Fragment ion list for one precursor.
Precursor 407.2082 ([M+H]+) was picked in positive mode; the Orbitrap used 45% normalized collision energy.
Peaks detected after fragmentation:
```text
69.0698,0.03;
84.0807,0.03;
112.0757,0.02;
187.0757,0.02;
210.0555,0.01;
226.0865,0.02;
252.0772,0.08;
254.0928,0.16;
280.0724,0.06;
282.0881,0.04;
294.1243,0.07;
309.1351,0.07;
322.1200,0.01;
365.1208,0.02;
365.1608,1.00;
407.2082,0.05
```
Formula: C23H26N4O3
Elucidated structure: CC1CCN(C(=O)c2cc(-c3ccc4c(c3)OCCO4)nc3c2cnn3C(C)C)C1
